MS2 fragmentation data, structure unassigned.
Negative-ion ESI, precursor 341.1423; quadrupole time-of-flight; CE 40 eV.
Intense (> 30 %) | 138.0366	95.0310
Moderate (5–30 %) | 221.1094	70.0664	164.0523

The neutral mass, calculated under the [M-H]- assumption, is 341.1423 + 1.0073 = 342.1496 Da.
Taking C18H19FN4O2 from the 53 candidates at 10 ppm (+1.1 ppm error, RDBE 11).
Major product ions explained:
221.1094 C12H14FN2O-, loss of C6H4N2O
164.0523 C9H7FNO-, loss of C9H11N3O
138.0366 C7H5FNO-, loss of C11H13N3O
95.0310 C6H4F-, loss of C12H14N4O2
70.0664 C4H8N-, loss of C14H10FN3O2
Which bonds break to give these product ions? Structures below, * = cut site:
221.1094 *N1CCCN(C(=O)c2ccc(F)cc2)CC1
138.0366 *N(*)C(=O)c1ccc(F)cc1
95.0310 *c1ccc(F)cc1
Structure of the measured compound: 4-(4-fluorobenzoyl)-N-(pyridin-4-yl)-1,4-diazepane-1-carboxamide, C18H19FN4O2, O=C(Nc1ccncc1)N1CCCN(C(=O)c2ccc(F)cc2)CC1.
